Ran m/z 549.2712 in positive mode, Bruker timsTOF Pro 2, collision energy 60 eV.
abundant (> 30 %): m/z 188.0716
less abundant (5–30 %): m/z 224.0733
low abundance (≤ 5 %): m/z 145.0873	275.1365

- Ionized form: [2M+H]+
- Which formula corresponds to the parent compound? C15H18N2O3
- Give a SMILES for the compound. O=C(c1cccc(N2CCCC2=O)c1)N1CCOCC1
